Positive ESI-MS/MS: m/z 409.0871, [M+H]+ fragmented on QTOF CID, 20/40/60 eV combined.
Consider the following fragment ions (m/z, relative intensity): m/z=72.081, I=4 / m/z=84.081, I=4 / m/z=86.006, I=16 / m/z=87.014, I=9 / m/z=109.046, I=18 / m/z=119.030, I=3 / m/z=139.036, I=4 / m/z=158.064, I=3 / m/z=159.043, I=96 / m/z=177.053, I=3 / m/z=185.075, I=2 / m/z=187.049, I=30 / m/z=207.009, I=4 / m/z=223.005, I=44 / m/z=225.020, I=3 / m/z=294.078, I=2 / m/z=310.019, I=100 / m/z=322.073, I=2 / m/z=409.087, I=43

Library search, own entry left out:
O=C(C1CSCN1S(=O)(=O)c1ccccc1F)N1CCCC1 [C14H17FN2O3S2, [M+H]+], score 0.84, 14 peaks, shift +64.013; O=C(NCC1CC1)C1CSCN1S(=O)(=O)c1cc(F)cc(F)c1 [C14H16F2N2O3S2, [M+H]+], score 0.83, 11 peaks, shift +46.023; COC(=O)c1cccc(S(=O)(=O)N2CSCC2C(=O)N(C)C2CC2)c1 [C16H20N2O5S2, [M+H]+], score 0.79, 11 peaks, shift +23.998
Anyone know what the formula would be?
C16H19F3N2O3S2
Note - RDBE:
7
Does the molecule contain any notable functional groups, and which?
amide; sulfonamide; thioether; benzene ring; trifluoromethyl
Compound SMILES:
Cc1ccc(S(=O)(=O)N2CSCC2C(=O)N(C)C2CC2)cc1C(F)(F)F
